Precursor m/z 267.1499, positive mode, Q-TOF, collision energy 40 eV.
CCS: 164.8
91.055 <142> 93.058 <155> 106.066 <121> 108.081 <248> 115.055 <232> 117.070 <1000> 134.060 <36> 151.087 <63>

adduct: [M+H]+
neutral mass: 266.1419
formula: C17H18N2O
diagnostic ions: 91.055 = benzyl/tropylium
groups: urea; benzene ring
name: 3-(2,3-dihydro-1H-inden-1-yl)-1-(4-methylphenyl)urea
smiles: Cc1ccc(NC(=O)NC2CCc3ccccc32)cc1
